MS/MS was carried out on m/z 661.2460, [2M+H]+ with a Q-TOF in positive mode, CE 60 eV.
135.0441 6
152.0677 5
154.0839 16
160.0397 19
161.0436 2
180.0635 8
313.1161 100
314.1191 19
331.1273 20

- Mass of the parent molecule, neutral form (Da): 330.1191
- Candidate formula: C15H17F3N2O3
- Assign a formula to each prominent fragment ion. 313.1161 C15H16F3N2O2+; 180.0635 C7H9F3NO+; 160.0397 C9H6NO2+; 154.0839 C6H11F3N+; 135.0441 C8H7O2+
- 2D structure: CC1(C(F)(F)F)CCN(C(=O)NCc2cccc(C(=O)O)c2)C1
